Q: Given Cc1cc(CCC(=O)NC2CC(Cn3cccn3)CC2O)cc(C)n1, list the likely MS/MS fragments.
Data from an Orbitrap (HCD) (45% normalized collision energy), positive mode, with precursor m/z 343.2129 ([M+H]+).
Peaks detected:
69.044 668
77.038 29
79.054 748
95.049 27
96.080 648
97.065 51
114.091 292
134.096 999
147.092 44
162.091 385
179.118 103
180.102 22
325.203 43
343.214 66
